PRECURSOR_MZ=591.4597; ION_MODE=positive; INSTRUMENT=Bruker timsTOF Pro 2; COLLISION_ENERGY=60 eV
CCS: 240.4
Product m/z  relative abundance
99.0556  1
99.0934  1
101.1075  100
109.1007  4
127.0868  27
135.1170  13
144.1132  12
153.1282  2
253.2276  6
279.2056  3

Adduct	[2M+H]+
Neutral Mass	295.2260
Formula	C16H29N3O2
Precursor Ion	C32H59N6O4+
Groups	amide, urea
Smiles	CC(CC(=O)N1CCCN(C(N)=O)CC1)C1CCCCC1
